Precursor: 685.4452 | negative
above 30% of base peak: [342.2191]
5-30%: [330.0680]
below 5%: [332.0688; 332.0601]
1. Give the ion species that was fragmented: [2M-H]-
2. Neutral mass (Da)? 343.2260
3. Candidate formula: C20H29N3O2
4. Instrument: Bruker timsTOF Pro 2
5. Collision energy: 40 eV
6. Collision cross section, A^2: 255.3
